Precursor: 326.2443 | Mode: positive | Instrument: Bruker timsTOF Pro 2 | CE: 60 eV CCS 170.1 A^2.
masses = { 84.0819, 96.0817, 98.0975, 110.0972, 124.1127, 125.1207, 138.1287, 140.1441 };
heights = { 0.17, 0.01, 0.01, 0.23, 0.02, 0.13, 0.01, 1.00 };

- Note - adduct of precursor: [M+H]+
- Which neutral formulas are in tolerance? C10H31N9OS (-0.6 ppm), C17H31N3O3 (+1.5 ppm), C15H28FN7 (-6.1 ppm), C17H34ClF2N (+6.9 ppm); 13 CHNOPSFCl formulas within 10 ppm
- Which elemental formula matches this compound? C17H31N3O3
- Functional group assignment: amide, methoxy, tertiary amine, carbamate, piperidine
- State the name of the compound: methyl 4-[3-methyl-2-(piperidin-1-yl)butanoyl]-1,4-diazepane-1-carboxylate
- Predicted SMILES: COC(=O)N1CCCN(C(=O)C(C(C)C)N2CCCCC2)CC1
